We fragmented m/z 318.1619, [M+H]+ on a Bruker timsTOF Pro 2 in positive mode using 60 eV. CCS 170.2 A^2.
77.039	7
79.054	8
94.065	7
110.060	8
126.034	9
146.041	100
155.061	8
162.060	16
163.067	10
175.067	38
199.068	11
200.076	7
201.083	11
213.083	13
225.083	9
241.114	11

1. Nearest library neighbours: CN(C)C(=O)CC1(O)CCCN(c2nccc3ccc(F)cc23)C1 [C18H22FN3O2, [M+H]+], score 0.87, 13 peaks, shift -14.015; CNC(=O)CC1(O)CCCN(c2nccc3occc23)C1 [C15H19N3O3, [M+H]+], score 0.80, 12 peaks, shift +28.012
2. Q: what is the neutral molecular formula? C17H20FN3O2
3. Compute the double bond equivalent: 9
4. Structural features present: amide, alcohol, benzene ring, pyridine, piperidine, aryl fluoride
5. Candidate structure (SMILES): CNC(=O)CC1(O)CCCN(c2nccc3ccc(F)cc23)C1
